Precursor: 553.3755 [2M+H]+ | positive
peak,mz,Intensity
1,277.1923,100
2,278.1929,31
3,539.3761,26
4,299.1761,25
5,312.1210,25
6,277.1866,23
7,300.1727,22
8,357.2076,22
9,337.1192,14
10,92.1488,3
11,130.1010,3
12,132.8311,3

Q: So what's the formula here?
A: C16H24N2O2
Q: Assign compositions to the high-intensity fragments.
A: 277.1923 C16H25N2O2+
Q: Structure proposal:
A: CCc1ccc(CNC(=O)NC2CCC(CO)C2)cc1
Q: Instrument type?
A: Bruker timsTOF Pro 2
Q: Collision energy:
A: 20 eV
Q: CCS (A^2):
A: 235.2
